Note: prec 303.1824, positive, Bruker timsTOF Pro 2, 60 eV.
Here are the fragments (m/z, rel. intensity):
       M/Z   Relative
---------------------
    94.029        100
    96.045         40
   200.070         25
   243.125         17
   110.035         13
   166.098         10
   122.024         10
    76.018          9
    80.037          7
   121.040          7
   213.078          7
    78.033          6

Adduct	[M+H]+
Neutral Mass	302.1743
Candidate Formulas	C8H24ClFN8O (+1.9 ppm), C16H22N4O2 (+2.8 ppm), C11H22F4N4O (+7.1 ppm), C9H19FN10O (+7.9 ppm); 17 CHNOPSFCl formulas within 10 ppm
Formula	C16H22N4O2
Rdbe	8
Smiles	CCCCc1cc(NC(=O)c2cncc(OC(C)C)c2)[nH]n1
Name	N-(3-butyl-1H-pyrazol-5-yl)-5-(propan-2-yloxy)pyridine-3-carboxamide
